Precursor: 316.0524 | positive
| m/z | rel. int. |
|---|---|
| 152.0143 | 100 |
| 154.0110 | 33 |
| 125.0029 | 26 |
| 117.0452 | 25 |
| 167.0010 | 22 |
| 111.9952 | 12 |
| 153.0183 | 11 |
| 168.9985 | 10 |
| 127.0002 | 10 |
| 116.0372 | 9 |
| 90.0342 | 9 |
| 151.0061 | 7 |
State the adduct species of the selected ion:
[M+H]+
Which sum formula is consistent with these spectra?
C12H14ClN3O3S
Elucidated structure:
C1C(NS(=O)(=O)c2c[nH]c3ncc(Cl)cc23)CC1(C)O
Instrument:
Bruker timsTOF Pro 2
CE:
60 eV
Collision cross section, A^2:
175.3
